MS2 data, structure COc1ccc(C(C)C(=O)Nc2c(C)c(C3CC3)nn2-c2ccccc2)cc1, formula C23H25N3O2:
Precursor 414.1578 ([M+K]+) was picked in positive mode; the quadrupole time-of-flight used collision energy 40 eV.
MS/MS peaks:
strong (>30%): 119.0861 [C9H11+]
medium (5-30%): 91.0546 [C7H7+] 117.0718 [C9H9+] 135.0797 [C9H11O+] 137.0961 [C9H13O+]
